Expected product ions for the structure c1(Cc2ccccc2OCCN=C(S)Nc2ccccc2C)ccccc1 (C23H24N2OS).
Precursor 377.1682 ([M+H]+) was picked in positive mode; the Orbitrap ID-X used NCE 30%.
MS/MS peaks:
mz | 228.1385 | 193.0794 | 150.0370 | 133.0759 | 108.0806 | 91.0541 | 44.0494
Height | 13 | 100 | 7 | 4 | 6 | 5 | 28
annotation | - | C10H13N2S+ | C8H8NS+ | C8H9N2+ | C7H10N+ | C7H7+ | -
